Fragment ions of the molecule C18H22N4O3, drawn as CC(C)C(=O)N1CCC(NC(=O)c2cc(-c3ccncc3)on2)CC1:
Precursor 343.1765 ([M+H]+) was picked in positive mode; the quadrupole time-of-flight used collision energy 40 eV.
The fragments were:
High (above 30% of base peak): 147.0557 [C8H7N2O+]. Mid (5-30%): 79.0417 [C5H5N+] 119.0609 [C7H7N2+]. Low (below 5%): 84.0809 [C5H10N+] 120.0445.
